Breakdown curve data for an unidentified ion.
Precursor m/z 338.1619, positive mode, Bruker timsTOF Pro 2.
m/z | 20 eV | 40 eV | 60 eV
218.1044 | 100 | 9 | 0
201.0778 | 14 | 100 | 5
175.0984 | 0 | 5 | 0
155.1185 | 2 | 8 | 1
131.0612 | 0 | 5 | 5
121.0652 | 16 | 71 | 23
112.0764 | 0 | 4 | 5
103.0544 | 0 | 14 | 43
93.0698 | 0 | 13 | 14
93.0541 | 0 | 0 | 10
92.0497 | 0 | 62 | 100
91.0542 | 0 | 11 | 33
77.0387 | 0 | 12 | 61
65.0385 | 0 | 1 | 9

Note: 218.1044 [C10H12N5O+] is the top peak at low CE, replaced by 92.0497 [C6H6N+] once the energy is high.
{"adduct": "[M+H]+", "fragments": "218.1044 C10H12N5O+, 201.0778 C10H9N4O+, 121.0652 C8H9O+, 103.0544 C8H7+, 93.0698 C7H9+, 92.0497 C6H6N+, 91.0542 C7H7+, 77.0387 C6H5+", "formula": "C18H19N5O2", "smiles": "CC(NC(=O)Nc1ccn(Cc2ccccn2)n1)c1cccc(O)c1"}
